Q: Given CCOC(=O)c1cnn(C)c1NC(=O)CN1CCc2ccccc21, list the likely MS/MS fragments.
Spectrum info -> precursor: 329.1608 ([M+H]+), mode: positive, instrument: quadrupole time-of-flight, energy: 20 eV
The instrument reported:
119.0737	9
130.0657	5
132.0816	100
283.1196	33
329.1602	5
